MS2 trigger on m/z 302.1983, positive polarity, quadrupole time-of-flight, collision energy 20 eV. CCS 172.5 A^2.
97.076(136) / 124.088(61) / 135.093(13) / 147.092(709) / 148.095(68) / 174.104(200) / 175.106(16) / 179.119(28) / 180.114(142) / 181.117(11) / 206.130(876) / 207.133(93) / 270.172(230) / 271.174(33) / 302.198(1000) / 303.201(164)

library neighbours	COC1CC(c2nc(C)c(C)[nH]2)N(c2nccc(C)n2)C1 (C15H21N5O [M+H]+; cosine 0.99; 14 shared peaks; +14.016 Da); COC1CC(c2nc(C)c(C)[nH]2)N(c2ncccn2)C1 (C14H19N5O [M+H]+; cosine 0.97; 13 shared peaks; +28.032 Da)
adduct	[M+H]+
formula	C16H23N5O
neutral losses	CH4O (methanol) to 270.172
smiles	COC1CC(c2nc(C)c(C)[nH]2)N(c2nc(C)cc(C)n2)C1
